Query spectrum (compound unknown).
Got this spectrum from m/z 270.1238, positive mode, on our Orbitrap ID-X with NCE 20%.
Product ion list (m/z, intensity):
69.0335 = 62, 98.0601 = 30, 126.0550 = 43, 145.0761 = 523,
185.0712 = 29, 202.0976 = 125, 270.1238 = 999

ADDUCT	[M+H]+
FORMULA	C15H15N3O2
SMILES	O=C(CNC(=O)C1CC1)Nc1cccc2ncccc12
